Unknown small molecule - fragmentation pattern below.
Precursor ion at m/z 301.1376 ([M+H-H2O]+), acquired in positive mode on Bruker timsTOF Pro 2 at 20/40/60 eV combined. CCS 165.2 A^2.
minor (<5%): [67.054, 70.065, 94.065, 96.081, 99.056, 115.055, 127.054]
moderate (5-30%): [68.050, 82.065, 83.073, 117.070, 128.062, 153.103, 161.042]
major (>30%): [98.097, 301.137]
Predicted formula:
C17H22N2O2S
Inferred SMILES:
CN(CC(O)C1CC1)C(=O)NCCc1csc2ccccc12
